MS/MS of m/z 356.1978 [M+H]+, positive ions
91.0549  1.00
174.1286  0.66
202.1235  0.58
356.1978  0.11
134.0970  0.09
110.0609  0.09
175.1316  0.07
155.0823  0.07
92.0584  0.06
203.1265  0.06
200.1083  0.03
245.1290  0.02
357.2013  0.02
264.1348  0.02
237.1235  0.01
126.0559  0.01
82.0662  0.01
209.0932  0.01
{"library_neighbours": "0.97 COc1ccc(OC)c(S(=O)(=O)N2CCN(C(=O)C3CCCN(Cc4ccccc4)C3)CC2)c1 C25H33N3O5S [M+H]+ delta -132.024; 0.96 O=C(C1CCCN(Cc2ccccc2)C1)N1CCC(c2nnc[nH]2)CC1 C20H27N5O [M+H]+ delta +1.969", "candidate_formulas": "C20H25N3O3 (+2.6 ppm), C14H27F2N3O5 (-3.8 ppm), C13H22FN9O2 (+7.0 ppm), C13H30N3O6P (+9.3 ppm); 42 CHNOPSFCl formulas within 10 ppm", "formula": "C20H25N3O3", "fragments": "202.1235 C13H16NO+; 174.1286 C12H16N+; 155.0823 C7H11N2O2+; 134.0970 C9H12N+; 110.0609 C6H8NO+; 91.0549 C7H7+", "rdbe": "10", "smiles": "O=C(C1CCCN(Cc2ccccc2)C1)N1CC(c2cc(CO)on2)C1", "name": "{3-[1-(1-benzylpiperidine-3-carbonyl)azetidin-3-yl]-1,2-oxazol-5-yl}methanol", "instrument": "Bruker timsTOF Pro 2", "collision_energy": "40 eV", "ccs": "190.6"}
